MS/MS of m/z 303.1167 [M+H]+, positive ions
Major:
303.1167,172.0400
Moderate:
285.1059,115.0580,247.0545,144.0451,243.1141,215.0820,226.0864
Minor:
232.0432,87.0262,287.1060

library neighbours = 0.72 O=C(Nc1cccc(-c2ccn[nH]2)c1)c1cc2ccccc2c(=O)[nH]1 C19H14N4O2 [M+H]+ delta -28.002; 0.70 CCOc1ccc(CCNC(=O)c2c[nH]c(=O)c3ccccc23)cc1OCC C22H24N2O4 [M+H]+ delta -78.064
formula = C16H18N2O2S
fragments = 285.1059 C16H17N2OS+, 172.0400 C10H6NO2+, 115.0580 C6H11S+
smiles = C1CSC(C)(C)CN1C(=O)c1cc2ccccc2c(=O)[nH]1
instrument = Bruker timsTOF Pro 2
collision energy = 20 eV
ccs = 169.0
